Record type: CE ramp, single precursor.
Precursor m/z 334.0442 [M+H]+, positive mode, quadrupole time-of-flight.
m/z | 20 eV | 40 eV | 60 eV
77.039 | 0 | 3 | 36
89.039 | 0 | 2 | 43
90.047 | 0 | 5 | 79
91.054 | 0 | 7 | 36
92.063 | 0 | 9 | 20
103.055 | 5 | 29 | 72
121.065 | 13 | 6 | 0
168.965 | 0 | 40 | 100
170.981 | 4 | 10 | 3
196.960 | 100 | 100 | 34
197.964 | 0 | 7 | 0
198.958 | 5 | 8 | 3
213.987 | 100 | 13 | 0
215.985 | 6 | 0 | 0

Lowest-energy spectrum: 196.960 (C8H6BrO+) on top. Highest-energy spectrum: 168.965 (C7H6Br+) on top.
- Molecular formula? C16H16BrNO2
- Tentative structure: Cc1cccc(C(=O)NC(CO)c2ccccc2)c1Br
